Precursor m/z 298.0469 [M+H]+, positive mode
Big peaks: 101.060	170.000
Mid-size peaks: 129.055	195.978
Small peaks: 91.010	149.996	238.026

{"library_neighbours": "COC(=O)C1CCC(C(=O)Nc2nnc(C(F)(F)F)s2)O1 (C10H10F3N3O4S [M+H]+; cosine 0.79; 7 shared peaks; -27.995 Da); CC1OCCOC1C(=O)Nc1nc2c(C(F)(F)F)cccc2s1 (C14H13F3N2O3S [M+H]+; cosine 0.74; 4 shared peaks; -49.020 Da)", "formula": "C9H10F3N3O3S", "fragments": "195.978 C4HF3N3OS+, 129.055 C6H9O3+, 101.060 C5H9O2+", "smiles": "COC(=O)CCCC(=O)Nc1nnc(C(F)(F)F)s1", "instrument": "Bruker timsTOF Pro 2", "collision_energy": "40 eV", "ccs": "156.1"}
